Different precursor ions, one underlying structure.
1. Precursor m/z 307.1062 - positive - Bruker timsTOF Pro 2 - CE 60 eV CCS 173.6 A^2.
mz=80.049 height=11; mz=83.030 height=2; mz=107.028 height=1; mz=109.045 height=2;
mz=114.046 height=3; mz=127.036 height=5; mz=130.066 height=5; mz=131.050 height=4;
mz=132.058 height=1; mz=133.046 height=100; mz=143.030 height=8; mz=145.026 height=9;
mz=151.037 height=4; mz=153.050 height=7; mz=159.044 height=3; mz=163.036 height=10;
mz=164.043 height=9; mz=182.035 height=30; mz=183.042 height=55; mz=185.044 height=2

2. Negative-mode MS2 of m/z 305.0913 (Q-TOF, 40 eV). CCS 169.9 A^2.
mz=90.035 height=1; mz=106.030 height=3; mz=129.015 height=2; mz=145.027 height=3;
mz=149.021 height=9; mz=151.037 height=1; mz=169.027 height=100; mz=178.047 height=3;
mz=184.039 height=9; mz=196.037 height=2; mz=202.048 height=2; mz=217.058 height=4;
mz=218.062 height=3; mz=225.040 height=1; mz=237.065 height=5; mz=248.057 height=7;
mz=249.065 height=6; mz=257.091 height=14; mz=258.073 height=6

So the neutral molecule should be 306.0989 from 307.1062 as [M+H]+; 306.0986 from 305.0913 as [M-H]-.
Q: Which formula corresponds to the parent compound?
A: C16H13F3N2O
Q: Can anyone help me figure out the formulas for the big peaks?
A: from the [M+H]+ precursor, 183.042 C10H6F3+; 182.035 C10H5F3+; 164.043 C10H6F2+; 145.026 C7H4F3+; 80.049 C5H6N+
Q: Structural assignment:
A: N#CC1(CC(=O)NCC#Cc2ccc(C(F)(F)F)cc2)CC1
Q: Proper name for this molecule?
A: 2-(1-cyanocyclopropyl)-N-{3-[4-(trifluoromethyl)phenyl]prop-2-yn-1-yl}acetamide
